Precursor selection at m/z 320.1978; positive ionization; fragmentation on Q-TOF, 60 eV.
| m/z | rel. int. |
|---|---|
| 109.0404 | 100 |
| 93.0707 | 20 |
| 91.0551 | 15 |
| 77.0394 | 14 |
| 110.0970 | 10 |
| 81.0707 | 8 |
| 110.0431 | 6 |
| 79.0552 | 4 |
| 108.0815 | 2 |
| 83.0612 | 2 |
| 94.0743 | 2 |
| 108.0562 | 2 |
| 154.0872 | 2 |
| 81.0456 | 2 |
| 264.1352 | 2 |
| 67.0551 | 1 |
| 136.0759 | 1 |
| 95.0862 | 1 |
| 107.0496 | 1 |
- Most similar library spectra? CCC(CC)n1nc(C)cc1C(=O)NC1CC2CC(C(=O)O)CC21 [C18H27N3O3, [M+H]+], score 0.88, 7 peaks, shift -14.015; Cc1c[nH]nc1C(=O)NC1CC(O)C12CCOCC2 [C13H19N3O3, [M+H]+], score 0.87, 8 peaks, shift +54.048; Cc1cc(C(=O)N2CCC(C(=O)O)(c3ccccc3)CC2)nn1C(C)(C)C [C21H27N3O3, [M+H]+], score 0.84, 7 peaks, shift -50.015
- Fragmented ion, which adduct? [M+H]+
- What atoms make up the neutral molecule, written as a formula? C17H25N3O3
- Major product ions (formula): 110.0970 C7H12N+, 109.0404 C5H5N2O+, 93.0707 C7H9+, 91.0551 C7H7+, 81.0707 C6H9+, 79.0552 C6H7+, 77.0394 C6H5+
- Please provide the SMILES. Cn1nccc1C(=O)N1CC2CCCC2(C(=O)OC(C)(C)C)C1
